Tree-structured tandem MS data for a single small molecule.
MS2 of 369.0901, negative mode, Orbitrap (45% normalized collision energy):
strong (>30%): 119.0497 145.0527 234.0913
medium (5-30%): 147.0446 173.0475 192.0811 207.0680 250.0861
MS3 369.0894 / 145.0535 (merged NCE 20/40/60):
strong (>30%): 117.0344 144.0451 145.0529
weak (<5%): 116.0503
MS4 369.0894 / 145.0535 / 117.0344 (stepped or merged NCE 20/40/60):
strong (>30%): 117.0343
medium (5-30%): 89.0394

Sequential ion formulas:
C19H17N2O4S-, minus C10H10NO3S gives C9H7NO-, minus CH2N gives C8H5O-
1. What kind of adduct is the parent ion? [M-H]-
2. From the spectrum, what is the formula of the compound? C19H18N2O4S
3. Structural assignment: CCC(=O)NS(=O)(=O)c1ccc(-c2c(-c3ccccc3)noc2C)cc1
4. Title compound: Parecoxib
